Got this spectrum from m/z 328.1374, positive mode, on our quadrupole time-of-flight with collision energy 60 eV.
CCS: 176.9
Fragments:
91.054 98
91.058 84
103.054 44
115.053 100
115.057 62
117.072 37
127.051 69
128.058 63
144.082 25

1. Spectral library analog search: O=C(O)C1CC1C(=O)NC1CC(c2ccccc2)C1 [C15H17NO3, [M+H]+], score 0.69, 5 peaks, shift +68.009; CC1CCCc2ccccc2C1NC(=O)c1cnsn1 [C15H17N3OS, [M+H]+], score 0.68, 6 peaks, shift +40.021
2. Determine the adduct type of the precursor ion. [M+H-H2O]+
3. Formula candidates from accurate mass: C19H23NO3S (+2.4 ppm), C12H20FN7O2S (+6.9 ppm), C14H27ClF2NO2P (-8.4 ppm), C17H22F3NOS (+9.5 ppm); 57 CHNOPSFCl formulas within 10 ppm
4. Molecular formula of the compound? C19H23NO3S
5. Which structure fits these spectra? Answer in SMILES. CC(C)c1ccc(S(=O)(=O)N2CC(O)CC2c2ccccc2)cc1
